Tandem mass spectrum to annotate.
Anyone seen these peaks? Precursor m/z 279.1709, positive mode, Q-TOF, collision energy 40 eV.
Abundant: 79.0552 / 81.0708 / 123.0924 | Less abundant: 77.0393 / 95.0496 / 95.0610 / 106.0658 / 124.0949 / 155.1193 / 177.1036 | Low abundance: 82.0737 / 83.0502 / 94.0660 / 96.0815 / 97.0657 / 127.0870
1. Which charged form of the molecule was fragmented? [M+H]+
2. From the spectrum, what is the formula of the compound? C15H22N2O3
3. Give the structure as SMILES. COCC1(c2noc(C3CC34CCOC4)n2)CCCC1
